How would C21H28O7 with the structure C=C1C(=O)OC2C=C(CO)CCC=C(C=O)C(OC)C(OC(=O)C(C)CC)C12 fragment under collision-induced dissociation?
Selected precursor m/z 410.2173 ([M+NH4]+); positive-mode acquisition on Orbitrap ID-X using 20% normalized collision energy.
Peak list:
{"mz": [57.0699,107.0492,135.0442,157.1014,167.0859,183.0810,185.0965,195.0809,213.0916,229.0866,231.1023,241.0864,245.1178,259.0969,273.1129,291.1235],
 "ab": [16,11,7,13,17,8,39,16,65,24,18,62,7,100,14,38],
 "annotation": ["C4H9+","","","","","C13H11O+","C13H13O+","","C14H13O2+","C14H13O3+","C14H15O3+","C15H13O3+","C15H17O3+","C15H15O4+","C16H17O4+","C16H19O5+"]}
